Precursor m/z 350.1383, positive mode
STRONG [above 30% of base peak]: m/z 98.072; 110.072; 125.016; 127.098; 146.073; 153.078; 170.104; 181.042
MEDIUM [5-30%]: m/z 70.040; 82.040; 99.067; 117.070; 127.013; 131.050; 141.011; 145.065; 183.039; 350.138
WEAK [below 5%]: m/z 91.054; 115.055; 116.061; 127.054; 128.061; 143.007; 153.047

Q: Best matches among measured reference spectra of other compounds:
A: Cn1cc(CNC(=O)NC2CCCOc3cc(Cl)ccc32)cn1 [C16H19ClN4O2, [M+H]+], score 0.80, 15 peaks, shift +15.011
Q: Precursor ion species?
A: [M+H]+
Q: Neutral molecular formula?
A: C16H20ClN5O2
Q: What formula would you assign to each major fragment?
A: 181.042 C10H10ClO+; 170.104 C6H12N5O+; 153.078 C6H9N4O+; 145.065 C10H9O+; 127.098 C5H11N4+; 125.016 C7H6Cl+; 110.072 C5H8N3+; 98.072 C4H8N3+
Q: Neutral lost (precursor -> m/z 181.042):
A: C6H11N5O
Q: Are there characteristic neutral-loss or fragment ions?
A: 125.016 = chlorobenzyl
Q: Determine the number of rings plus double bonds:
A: 9
Q: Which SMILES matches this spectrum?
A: n1cn(CC)c(CNC(=O)NC2CCCOc3cc(Cl)ccc32)n1
Q: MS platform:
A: Bruker timsTOF Pro 2
Q: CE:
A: 20/40/60 eV combined
Q: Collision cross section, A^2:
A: 183.4
